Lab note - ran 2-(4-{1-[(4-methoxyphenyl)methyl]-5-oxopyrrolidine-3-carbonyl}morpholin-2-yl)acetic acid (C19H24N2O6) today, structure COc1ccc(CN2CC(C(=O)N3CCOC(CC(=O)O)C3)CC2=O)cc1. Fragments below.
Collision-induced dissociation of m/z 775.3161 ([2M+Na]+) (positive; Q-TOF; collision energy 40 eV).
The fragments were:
[(121.0654,35.2) "C8H9O+";(165.0637,6.7) "C6H10N2NaO2+";(269.1114,8.0);(399.1528,100.0) "C19H24N2NaO6+"]
